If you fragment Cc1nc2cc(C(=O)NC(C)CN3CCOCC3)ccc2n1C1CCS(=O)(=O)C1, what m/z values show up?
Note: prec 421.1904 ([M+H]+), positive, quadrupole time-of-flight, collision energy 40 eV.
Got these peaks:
ms2 = [
    (334.1222,100,"C16H20N3O3S+"),
    (277.0643,51,"C13H13N2O3S+"),
    (242.1287,10,"C14H16N3O+"),
    (336.1201,9),
    (128.1080,7,"C7H14NO+"),
    (279.0621,4),
    (185.0722,3,"C11H9N2O+")
]
